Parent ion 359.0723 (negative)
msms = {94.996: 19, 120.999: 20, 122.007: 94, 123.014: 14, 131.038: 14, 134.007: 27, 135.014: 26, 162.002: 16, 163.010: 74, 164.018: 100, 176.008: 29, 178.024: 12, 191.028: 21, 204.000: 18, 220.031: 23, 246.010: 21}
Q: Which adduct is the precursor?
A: [M-H]-
Q: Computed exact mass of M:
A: 360.0780
Q: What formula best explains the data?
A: C17H16N2O5S
Q: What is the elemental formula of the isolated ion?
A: C17H15N2O5S-
Q: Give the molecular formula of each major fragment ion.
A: 220.031 C10H8N2O2S-, 191.028 C9H7N2OS-, 164.018 C8H6NOS-, 163.010 C8H5NOS-, 135.014 C7H5NS-, 134.007 C7H4NS-, 122.007 C6H4NS-, 120.999 C6H3NS-
Q: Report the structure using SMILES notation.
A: c1(C(=O)N(C)Cc2cc(C(=O)O)c(C)o2)ccc2c(c1)NC(=O)CS2
Q: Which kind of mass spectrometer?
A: Bruker timsTOF Pro 2
Q: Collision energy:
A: 60 eV
Q: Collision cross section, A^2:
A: 181.5
